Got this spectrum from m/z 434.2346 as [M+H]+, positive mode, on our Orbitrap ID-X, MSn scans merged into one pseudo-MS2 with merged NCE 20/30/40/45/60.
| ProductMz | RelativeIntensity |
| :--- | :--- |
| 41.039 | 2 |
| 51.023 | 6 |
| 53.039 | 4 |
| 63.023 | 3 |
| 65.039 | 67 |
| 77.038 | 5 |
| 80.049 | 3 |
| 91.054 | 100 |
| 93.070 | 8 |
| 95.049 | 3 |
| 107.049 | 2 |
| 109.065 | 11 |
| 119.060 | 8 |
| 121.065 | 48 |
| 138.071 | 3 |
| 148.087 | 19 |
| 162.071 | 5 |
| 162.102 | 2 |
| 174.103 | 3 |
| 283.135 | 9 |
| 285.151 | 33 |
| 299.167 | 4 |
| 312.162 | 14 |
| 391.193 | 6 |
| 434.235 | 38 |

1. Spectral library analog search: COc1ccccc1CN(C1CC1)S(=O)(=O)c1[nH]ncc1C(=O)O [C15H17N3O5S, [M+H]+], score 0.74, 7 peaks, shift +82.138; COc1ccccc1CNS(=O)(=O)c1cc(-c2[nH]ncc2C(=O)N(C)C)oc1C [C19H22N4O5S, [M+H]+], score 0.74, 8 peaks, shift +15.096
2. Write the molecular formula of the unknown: C25H28FN5O
3. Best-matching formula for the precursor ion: C25H29FN5O+
4. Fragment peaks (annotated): 285.151 C16H18FN4+; 148.087 C8H10N3+; 121.065 C8H9O+; 91.054 C7H7+; 65.039 C5H5+
5. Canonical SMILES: COc1ccccc1CN1CCc2nc(N3CCN(c4ccccc4F)CC3)ncc2C1
6. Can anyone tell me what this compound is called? 1-(2-FLUOROPHENYL)-4-{6-[(2-METHOXYPHENYL)METHYL]-5H,6H,7H,8H-PYRIDO[4,3-D]PYRIMIDIN-2-YL}PIPERAZINE
